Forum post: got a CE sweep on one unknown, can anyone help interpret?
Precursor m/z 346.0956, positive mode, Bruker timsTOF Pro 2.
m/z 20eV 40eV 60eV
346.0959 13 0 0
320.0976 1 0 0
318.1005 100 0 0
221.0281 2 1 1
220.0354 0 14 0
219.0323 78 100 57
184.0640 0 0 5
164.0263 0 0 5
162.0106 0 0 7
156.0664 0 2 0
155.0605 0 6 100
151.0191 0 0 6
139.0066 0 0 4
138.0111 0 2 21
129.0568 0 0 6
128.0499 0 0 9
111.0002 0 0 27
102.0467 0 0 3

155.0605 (C10H7N2+) becomes the base peak at high energy, while 318.1005 (C16H17ClN3O2+) holds that role at low energy.
- Which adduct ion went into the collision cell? [M+H-NH3]+
- Identify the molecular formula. C17H19ClN4O3
- Connectivity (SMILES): Cc1cn(-c2ccccc2Cl)nc1C(=O)N1CCOC(C)C1C(N)=O
